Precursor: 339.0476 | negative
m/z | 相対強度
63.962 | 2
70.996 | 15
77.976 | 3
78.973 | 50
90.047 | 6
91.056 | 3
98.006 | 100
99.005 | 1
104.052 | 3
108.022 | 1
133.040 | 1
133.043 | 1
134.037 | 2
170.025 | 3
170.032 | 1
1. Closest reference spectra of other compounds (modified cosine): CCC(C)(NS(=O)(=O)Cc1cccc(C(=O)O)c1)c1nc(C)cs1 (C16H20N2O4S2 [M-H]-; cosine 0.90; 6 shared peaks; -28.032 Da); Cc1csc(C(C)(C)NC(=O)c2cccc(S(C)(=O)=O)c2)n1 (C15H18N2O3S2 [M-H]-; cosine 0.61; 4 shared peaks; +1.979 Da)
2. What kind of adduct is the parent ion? [M-H]-
3. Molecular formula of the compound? C14H16N2O4S2
4. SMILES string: Cc1csc(C(C)NS(=O)(=O)Cc2ccc(C(=O)O)cc2)n1
5. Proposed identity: 4-({[1-(4-methyl-1,3-thiazol-2-yl)ethyl]sulfamoyl}methyl)benzoic acid
6. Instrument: Bruker timsTOF Pro 2
7. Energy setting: 60 eV
8. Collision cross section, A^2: 194.0
